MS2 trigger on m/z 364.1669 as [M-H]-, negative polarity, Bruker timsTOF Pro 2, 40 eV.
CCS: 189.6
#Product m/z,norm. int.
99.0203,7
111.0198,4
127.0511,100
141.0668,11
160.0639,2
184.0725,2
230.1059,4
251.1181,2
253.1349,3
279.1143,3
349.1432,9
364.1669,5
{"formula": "C21H23N3O3", "smiles": "CC1(C)NC(=O)N(CC(=O)NC(Cc2ccccc2)c2ccccc2)C1=O", "name": "2-(4,4-dimethyl-2,5-dioxoimidazolidin-1-yl)-N-(1,2-diphenylethyl)acetamide"}
